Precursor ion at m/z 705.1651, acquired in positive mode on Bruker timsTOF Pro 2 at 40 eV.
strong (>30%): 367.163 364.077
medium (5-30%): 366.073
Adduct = [2M+Na]+
Formula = C14H19N3O3S2
